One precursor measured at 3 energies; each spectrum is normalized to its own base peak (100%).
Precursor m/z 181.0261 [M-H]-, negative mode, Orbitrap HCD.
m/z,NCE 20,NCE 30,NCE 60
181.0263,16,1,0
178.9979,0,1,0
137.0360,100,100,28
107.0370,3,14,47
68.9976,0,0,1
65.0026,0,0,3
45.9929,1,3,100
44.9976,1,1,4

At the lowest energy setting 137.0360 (C6H5N2O2-) is the base peak; at the highest, 45.9929 (NO2-) is.
Can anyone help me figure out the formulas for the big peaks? 137.0360 C6H5N2O2-; 107.0370 C6H5NO-; 45.9929 NO2-
Give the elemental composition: C7H6N2O4
Which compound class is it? Benzenoids / Benzene and substituted derivatives
Which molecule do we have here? 2-AMINO-5-NITROBENZOIC ACID
Proposed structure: Nc1ccc([N+](=O)[O-])cc1C(=O)O
